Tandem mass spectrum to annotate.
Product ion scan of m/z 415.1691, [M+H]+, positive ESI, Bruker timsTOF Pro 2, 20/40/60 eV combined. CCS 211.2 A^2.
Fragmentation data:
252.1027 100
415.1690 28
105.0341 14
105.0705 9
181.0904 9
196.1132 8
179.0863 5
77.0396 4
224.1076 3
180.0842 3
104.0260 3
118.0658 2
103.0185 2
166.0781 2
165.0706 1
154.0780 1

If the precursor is [M+H]+, then M = 415.1691 - 1.0073 = 414.1618 Da.
Taking C22H26N2O4S from the 155 candidates at 10 ppm (+1.2 ppm error, RDBE 11).
Given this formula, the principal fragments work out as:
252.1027 C16H14NO2+, loss of C6H13NO2S
224.1076 C15H14NO+, loss of C7H13NO3S
196.1132 C14H14N+, loss of C8H13NO4S
105.0705 C8H9+, loss of C14H18N2O4S
105.0341 C7H5O+, loss of C15H22N2O3S; benzoyl
77.0396 C6H5+, loss of C16H22N2O4S; phenyl
Fragment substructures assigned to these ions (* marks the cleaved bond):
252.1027 *C(=O)c1ccc(C(=O)NCc2cccc(C)c2)cc1
224.1076 *c1ccc(C(=O)NCc2cccc(C)c2)cc1
105.0705 *Cc1cccc(C)c1
Answer: C22H26N2O4S, Cc1cccc(CNC(=O)c2ccc(C(=O)N3CCCC(S(C)(=O)=O)C3)cc2)c1
